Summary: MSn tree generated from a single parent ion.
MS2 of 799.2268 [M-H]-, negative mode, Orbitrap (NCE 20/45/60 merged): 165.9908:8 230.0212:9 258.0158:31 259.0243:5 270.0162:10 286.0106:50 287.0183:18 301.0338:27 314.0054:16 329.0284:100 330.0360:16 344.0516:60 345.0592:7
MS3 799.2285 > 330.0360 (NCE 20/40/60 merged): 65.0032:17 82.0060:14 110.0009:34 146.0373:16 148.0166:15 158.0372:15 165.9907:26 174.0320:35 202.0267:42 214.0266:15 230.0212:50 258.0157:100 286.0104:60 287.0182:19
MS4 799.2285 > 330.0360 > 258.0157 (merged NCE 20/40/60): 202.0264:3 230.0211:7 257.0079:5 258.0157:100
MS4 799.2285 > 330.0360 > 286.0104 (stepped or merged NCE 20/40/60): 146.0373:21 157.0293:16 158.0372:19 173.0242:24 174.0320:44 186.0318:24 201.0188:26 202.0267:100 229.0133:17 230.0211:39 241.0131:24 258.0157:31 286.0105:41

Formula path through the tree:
C35H43O21- -(C19H33O13)-> C16H10O8- -(C2H4O)-> C14H6O7-
formula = C35H44O21
class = Phenylpropanoids and polyketides > Flavonoids > Flavonoid glycosides
smiles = COc1cc(-c2oc3cc(O)c(OC)c(O)c3c(=O)c2OC2OC(COC3OC(C)C(O)C(O)C3O)C(O)C(O)C2OC2OC(C)C(O)C(O)C2O)ccc1O
